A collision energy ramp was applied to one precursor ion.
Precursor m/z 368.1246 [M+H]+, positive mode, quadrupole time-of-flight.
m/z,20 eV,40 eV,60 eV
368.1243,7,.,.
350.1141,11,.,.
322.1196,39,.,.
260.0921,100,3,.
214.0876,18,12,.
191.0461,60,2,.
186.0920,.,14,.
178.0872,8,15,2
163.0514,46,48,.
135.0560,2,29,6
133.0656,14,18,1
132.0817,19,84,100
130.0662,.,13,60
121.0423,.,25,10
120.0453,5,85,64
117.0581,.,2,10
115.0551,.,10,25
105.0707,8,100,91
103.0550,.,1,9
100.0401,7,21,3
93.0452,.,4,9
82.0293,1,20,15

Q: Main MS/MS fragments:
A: 350.1141 C19H16N3O4+, 322.1196 C18H16N3O3+, 214.0876 C13H12NO2+, 191.0461 C9H7N2O3+, 186.0920 C12H12NO+, 178.0872 C10H12NO2+, 163.0514 C8H7N2O2+, 135.0560 C7H7N2O+
Q: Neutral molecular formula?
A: C19H17N3O5
Q: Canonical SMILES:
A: c1ccc2c(c1)CN(C(=O)CCc1nc(-c3ccco3)no1)C(C(=O)O)C2
Q: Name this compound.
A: 2-{3-[3-(furan-2-yl)-1,2,4-oxadiazol-5-yl]propanoyl}-1,2,3,4-tetrahydroisoquinoline-3-carboxylic acid
